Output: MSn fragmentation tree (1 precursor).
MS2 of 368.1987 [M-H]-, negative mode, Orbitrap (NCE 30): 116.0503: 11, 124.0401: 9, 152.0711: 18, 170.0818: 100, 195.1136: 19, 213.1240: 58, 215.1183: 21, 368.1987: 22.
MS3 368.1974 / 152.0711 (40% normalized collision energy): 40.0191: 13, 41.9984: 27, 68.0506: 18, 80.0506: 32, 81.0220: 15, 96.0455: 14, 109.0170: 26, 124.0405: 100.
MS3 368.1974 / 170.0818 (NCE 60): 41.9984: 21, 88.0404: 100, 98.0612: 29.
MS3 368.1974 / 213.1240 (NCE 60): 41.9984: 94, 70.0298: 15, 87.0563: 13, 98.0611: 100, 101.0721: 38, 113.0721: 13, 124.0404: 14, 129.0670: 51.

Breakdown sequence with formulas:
C21H26N3O3-, minus C13H16N2O gives C8H10NO2-
C21H26N3O3-, minus C13H14N2 gives C8H12NO3-
C21H26N3O3-, minus C11H9N gives C10H17N2O3-
- Which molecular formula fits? C21H27N3O3
- Molecular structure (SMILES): CC(NC(=O)C1CCC1)C(=O)N1CCOCC1Cc1c[nH]c2ccccc12
